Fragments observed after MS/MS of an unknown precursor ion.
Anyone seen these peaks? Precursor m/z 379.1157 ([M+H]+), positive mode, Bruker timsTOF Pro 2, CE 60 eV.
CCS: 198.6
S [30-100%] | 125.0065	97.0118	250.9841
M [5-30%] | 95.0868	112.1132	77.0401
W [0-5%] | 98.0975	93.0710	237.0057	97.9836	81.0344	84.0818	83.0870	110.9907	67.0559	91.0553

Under [M+H]+, neutral M equals 379.1157 - 1.0073 = 378.1084 Da.
Formula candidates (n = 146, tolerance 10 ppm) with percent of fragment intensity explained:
C15H23FN2O4S2 +0.3 ppm, 100%
C13H17F3N6O2S -0.4 ppm, 100%
C11H20F2N2O10 -0.5 ppm, 100%
C8H18ClF3N10S +1.9 ppm, 100%
C18H22N2O3S2 +3.3 ppm, 100%
Fragment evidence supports C18H22N2O3S2 and C11H20F2N2O10 equally; accepted formula C18H22N2O3S2 at +3.3 ppm with RDBE 9.
The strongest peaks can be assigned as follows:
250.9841 C11H7O3S2+, loss of C7H16N2
125.0065 C6H5OS+, loss of C12H18N2O2S
112.1132 C7H14N+, loss of C11H9NO3S2
98.0975 C6H12N+, loss of C12H11NO3S2
97.0118 C5H5S+, loss of C13H18N2O3S
95.0868 C7H11+, loss of C11H12N2O3S2
77.0401 C6H5+, loss of C12H18N2O3S2; phenyl
Substructure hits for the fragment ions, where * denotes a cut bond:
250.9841 *C(=O)c1ccc(S(=O)(=O)c2ccccc2)s1
77.0401 *c1ccccc1
Assigned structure c1ccccc1S(=O)(=O)c1ccc(C(=O)N2CCCC(C)C2CN)s1; molecular formula C18H22N2O3S2.
